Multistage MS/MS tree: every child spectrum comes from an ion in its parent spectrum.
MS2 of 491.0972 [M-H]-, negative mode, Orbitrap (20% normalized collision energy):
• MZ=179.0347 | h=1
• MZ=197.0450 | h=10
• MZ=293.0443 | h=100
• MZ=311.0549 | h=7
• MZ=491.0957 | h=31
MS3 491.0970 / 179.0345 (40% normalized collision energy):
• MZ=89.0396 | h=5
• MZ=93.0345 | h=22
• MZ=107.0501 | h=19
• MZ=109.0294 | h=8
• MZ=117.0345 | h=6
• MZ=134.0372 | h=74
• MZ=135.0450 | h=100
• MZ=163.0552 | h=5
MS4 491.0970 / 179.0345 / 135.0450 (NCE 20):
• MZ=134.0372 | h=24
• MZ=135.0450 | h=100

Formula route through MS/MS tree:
C26H19O10-, minus C17H12O6 gives C9H7O4-, minus CO2 gives C8H7O2-
- What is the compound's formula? C26H20O10
- Elucidated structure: O=C(C=Cc1ccc(O)c2oc(-c3ccc(O)c(O)c3)cc12)OC(Cc1ccc(O)c(O)c1)C(=O)O
- Record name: Salvianolic acid C
- In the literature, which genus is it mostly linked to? Salvia
